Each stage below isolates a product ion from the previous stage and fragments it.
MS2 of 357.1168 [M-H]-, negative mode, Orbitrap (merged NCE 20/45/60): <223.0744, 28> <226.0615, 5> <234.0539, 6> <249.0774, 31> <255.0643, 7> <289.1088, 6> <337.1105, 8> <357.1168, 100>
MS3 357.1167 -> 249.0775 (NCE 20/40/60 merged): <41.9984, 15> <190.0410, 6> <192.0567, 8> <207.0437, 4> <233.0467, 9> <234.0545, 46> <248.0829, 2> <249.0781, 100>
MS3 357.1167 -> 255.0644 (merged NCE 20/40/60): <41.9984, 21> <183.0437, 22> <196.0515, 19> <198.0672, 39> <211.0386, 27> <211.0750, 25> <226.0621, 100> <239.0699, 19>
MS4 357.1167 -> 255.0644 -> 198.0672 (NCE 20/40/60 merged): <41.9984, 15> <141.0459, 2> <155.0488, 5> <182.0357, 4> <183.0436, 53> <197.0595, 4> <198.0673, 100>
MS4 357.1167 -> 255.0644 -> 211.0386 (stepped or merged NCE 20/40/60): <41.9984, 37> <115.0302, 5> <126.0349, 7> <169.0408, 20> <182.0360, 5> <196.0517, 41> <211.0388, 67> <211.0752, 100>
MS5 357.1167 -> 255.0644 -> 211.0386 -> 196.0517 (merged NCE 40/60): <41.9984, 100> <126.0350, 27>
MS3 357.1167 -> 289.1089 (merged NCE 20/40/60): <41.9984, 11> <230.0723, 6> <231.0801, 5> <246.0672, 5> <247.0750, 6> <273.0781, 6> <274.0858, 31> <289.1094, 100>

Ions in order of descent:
C18H15F2N4O2- -(C4H6F2O)-> C14H9N4O-
C18H15F2N4O2- -(CH2F2O)-> C17H13N4O-
MolecularFormula: C18H16F2N4O2. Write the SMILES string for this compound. Cn1c(=O)[nH]c2ncc(-c3cccc(C(=O)NC4(C(F)F)CC4)c3)cc21. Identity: N-[1-(difluoromethyl)cyclopropyl]-3-{1-methyl-2-oxo-1H,2H,3H-imidazo[4,5-b]pyridin-6-yl}benzamide.
